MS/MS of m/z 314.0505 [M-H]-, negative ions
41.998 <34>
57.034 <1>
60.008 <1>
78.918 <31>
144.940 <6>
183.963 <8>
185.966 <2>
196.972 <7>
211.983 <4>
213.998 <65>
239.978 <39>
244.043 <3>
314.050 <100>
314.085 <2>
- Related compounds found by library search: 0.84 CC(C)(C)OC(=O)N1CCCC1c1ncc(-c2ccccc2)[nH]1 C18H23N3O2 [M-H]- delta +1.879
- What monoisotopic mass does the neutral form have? 315.0582
- What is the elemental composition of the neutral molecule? C12H18BrN3O2
- Fragmentation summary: 244.043 C9H15BrN3-; 213.998 C7H9BrN3-; 211.983 C7H7BrN3-; 196.972 C7H6BrN2-; 183.963 C6H5BrN2-; 144.940 C3H2BrN2-; 78.918 Br-; 41.998 CNO-
- Which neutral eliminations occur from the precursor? C5H8O2 (a Boc group, as isobutene + CO2) to 213.998
- Enter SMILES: Brc1cnc(C2CCCN2C(=O)OC(C)(C)C)[nH]1
- Instrument: Orbitrap ID-X
- Which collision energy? stepped or merged NCE 20/30/45/60
